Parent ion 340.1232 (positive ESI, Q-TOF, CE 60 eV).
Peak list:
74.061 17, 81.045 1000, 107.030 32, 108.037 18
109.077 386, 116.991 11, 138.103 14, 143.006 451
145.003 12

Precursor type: [M+H]+
Neutral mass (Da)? 339.1150
Parent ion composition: C16H20ClFN3O2+
Base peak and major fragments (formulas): 143.006 C7H5ClF+, 109.077 C6H9N2+, 107.030 C7H4F+
m/z 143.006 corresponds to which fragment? C7H5ClF+
Which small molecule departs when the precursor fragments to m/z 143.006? C9H15N3O2
Molecular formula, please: C16H19ClFN3O2
Calc. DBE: 8
Does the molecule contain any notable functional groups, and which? amide; alcohol; benzene ring; pyrazole; aryl fluoride; aryl chloride
Identify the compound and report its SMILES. CCn1cc(CN(CCO)C(=O)Cc2c(F)cccc2Cl)cn1
